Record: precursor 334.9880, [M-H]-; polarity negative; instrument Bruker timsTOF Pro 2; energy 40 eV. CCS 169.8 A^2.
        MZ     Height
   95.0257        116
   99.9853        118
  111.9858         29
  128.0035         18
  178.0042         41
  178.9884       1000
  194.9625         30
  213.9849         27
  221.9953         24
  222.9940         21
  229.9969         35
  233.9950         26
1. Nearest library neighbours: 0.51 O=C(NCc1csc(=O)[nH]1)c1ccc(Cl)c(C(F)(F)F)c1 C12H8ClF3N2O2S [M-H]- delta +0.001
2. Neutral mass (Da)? 335.9947
3. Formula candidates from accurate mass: C13H6F2N4OS2 (+0.5 ppm), C12H8ClF3N2O2S (+1.7 ppm), C12H5FN4O5S (-3.5 ppm), C9H6F2N4O6S (-6.9 ppm), C12H14Cl2N2OS2 (+8.4 ppm); 114 CHNOPSFCl formulas within 10 ppm
4. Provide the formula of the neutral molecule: C12H8ClF3N2O2S
5. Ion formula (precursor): C12H7ClF3N2O2S-
6. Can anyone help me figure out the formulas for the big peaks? 178.9884 C7H3ClF3-; 99.9853 C3H2NOS-
7. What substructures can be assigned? amide; benzene ring; thiazole; trifluoromethyl; aryl chloride
8. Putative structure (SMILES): O=C(NCc1csc(=O)[nH]1)c1ccc(Cl)cc1C(F)(F)F
